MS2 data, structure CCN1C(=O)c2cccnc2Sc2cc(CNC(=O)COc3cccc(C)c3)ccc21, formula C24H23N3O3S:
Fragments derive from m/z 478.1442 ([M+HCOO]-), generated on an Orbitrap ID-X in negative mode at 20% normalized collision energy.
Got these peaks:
44.9976:100 107.0495:18 374.1329:7[C22H20N3OS-] 432.1377:35[C24H22N3O3S-]
